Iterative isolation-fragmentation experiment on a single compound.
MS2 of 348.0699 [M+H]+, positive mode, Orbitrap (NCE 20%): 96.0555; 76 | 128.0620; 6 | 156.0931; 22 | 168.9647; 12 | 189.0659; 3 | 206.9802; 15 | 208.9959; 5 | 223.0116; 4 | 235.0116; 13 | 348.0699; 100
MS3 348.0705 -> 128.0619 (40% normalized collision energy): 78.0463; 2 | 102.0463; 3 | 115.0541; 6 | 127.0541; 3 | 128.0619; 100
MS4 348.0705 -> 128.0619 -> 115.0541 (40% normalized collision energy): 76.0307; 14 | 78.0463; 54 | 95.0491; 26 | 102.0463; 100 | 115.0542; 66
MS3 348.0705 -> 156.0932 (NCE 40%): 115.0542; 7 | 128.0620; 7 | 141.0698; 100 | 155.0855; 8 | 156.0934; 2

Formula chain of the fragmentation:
C16H19BrN3O+ -(C4H7BrN3O)-> C12H12+
Formula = C16H18BrN3O
Smiles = Brc1cccc(C2(CNc3ncccn3)CCOCC2)c1
